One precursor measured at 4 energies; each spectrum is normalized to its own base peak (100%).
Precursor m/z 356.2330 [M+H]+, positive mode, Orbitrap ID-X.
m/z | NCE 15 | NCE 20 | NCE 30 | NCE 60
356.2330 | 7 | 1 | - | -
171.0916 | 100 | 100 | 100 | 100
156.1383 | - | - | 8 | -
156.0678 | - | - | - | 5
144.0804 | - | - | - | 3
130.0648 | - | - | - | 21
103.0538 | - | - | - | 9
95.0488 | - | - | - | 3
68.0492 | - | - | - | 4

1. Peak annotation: 171.0916 C11H11N2+
2. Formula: C21H29N3O2
3. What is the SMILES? C(NCC1CCC2(CCOCC2)C1O)c1cn(-c2ccccc2)nc1C
